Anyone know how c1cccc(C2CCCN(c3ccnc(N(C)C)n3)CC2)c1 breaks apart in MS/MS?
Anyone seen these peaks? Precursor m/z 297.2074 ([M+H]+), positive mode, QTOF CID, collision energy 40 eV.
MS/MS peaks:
ABUNDANT (>30%): 297.208
LESS ABUNDANT (5-30%): 91.055 117.070 122.072 123.078 151.099 152.106
Ion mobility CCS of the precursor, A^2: 175.1
